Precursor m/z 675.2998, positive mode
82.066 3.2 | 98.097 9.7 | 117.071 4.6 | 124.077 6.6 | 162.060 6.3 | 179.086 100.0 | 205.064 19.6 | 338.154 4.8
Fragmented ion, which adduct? [2M+H]+. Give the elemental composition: C16H23N3O3S. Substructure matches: sulfonamide; urea; benzene ring; piperidine. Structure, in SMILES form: NS(=O)(=O)CC1CCN(C(=O)NC2Cc3ccccc3C2)CC1. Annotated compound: N-(2,3-dihydro-1H-inden-2-yl)-4-(sulfamoylmethyl)piperidine-1-carboxamide. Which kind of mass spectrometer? Bruker timsTOF Pro 2. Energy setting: 60 eV. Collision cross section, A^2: 251.2.
